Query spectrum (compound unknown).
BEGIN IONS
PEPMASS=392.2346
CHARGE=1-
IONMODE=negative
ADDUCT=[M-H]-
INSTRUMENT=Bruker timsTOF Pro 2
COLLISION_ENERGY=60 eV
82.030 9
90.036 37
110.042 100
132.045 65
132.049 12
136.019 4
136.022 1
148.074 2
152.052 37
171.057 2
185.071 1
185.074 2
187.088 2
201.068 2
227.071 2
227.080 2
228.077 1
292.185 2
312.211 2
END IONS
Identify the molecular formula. C21H32FN3O3. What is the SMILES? c1cc(F)c(C(=O)N2CC(CC)N(CC(C)(C)O)CC2CC)cc1NC(C)=O.
